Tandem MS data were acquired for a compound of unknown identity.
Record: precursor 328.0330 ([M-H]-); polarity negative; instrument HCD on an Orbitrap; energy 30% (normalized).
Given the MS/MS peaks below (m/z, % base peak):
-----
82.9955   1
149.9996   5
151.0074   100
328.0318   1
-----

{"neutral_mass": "329.0405", "formula": "C14H11N5OS2", "rdbe": "12", "smiles": "Cc1oc(-c2cccs2)nc1CSc1ncnc2nc[nH]c12"}
